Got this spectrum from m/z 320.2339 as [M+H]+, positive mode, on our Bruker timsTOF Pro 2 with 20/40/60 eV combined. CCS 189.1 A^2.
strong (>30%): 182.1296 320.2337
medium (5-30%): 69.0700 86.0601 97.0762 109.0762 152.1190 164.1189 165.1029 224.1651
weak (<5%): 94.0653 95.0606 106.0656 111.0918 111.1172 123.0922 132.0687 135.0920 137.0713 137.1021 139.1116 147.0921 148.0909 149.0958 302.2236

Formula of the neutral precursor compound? C18H29N3O2
Enter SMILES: C1COC(c2cn(C)nc2C)C1NC(=O)C1CC(C(C)(C)C)C1
Structure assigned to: 3-tert-butyl-N-[(2R,3S)-2-(1,3-dimethyl-1H-pyrazol-4-yl)oxolan-3-yl]cyclobutane-1-carboxamide
